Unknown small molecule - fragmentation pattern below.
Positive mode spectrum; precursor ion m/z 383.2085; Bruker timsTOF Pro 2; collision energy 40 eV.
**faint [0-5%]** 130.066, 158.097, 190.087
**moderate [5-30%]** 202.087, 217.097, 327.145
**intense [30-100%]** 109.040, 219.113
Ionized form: [M+H]+. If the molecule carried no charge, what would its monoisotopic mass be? 382.2005. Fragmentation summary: 219.113 C12H15N2O2+; 202.087 C12H12NO2+; 109.040 C5H5N2O+. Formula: C21H26N4O3. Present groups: amide; carbamate; benzene ring; pyrazole. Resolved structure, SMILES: Cc1cc(C(=O)N2CCc3c(cccc3N3CCOC3=O)C2)nn1C(C)(C)C.
